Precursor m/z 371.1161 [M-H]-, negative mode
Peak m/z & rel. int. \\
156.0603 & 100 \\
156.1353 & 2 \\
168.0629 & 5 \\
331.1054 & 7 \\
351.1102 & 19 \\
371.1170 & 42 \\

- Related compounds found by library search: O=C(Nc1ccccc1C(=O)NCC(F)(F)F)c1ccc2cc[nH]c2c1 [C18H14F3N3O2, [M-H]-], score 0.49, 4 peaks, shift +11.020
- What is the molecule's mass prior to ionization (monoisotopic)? 372.1232
- MolecularFormula: C16H19F3N4OS
- formula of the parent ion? C16H18F3N4OS-
- Which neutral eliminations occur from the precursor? FH (hydrogen fluoride) to 351.1102
- Which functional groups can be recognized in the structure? urea; benzene ring; trifluoromethyl
- Molecular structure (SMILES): CC(C)(C)c1nnc(NC(=O)NC(Cc2ccccc2)C(F)(F)F)s1
- State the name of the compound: 3-(5-tert-butyl-1,3,4-thiadiazol-2-yl)-1-(1,1,1-trifluoro-3-phenylpropan-2-yl)urea
- Which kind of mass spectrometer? Bruker timsTOF Pro 2
- CE: 20 eV
- Collision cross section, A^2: 188.2
